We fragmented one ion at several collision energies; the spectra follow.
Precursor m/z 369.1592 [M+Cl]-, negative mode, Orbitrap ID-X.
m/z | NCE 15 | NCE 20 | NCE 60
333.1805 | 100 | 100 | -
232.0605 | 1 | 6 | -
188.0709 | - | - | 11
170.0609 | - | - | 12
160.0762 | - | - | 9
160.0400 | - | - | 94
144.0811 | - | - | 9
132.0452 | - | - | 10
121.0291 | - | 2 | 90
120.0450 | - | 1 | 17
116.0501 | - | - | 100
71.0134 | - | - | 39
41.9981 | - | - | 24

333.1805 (C18H25N2O4-) is most intense at low collision energy but is overtaken by 116.0501 (C8H6N-) at high collision energy.
1. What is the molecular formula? C18H26N2O4
2. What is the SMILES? CCCN(CCC)C(=O)C(CCC(=O)O)NC(=O)c1ccccc1
3. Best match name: proglumide
